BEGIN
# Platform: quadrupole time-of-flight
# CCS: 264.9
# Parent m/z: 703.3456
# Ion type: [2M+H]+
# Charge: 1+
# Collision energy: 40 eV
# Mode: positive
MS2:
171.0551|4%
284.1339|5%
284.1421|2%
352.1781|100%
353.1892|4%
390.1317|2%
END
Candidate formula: C19H21N5O2
Chemical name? rac-N-[(1R,2R)-2-hydroxy-4-[(1H-imidazol-1-yl)methyl]cyclopentyl]-4-(1H-pyrazol-4-yl)benzamide
Translate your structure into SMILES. O=C(NC1CC(Cn2ccnc2)CC1O)c1ccc(-c2cn[nH]c2)cc1
